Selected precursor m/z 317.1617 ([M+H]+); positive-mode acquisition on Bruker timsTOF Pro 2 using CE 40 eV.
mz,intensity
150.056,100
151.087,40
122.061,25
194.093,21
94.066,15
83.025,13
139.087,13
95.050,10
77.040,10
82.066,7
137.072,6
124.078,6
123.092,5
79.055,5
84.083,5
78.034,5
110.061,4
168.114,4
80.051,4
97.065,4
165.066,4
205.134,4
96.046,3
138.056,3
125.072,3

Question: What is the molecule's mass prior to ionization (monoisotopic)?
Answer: 316.1535
Question: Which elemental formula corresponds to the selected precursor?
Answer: C16H21N4O3+
Question: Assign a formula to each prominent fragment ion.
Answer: 151.087 C8H11N2O+, 150.056 C8H8NO2+, 122.061 C7H8NO+
Question: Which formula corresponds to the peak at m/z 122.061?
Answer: C7H8NO+
Question: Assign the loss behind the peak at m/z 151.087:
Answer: C8H10N2O2
Question: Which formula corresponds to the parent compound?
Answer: C16H20N4O3
Question: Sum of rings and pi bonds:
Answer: 9
Question: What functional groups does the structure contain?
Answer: amide; piperidine
Question: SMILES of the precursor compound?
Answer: Cc1noc(C2CCCN(C(=O)c3noc4c3CCCC4)C2)n1
Question: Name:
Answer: 3-[3-(3-methyl-1,2,4-oxadiazol-5-yl)piperidine-1-carbonyl]-4,5,6,7-tetrahydro-1,2-benzoxazole
